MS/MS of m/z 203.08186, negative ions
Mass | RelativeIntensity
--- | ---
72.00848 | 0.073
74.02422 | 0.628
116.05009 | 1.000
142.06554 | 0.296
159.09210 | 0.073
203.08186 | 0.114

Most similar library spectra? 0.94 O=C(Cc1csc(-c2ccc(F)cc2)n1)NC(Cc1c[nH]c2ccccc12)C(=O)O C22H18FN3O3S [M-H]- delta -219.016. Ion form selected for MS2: [M-H]-. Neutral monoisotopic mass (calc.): 204.0899. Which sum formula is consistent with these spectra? C11H12N2O2. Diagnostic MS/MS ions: 74.02422 = glycinate. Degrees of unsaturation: 7. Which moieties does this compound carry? carboxylic acid, primary amine, benzene ring, indole. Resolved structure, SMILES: NC(Cc1c[nH]c2ccccc12)C(=O)O. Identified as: L-tryptophan. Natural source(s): Atractylodes lancea, Solanum lycopersicum, Caenorhabditis elegans and 29 more. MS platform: Orbitrap ID-X. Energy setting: NCE 30.
